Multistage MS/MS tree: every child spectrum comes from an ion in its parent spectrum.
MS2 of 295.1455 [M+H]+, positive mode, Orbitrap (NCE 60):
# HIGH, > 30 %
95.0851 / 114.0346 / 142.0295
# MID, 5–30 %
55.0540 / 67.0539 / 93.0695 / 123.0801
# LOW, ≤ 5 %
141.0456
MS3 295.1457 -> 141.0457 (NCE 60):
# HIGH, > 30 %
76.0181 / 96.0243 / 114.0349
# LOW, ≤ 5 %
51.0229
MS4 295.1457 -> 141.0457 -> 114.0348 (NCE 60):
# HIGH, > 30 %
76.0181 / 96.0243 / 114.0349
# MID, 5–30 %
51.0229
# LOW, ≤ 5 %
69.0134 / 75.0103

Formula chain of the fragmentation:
C15H20FN2O3+ -(C9H14O2)-> C6H6FN2O+ -(CHN)-> C5H5FNO+
formula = C15H19FN2O3
smiles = COC(=O)C1CCCCC1(C)NC(=O)c1ccc(F)cn1
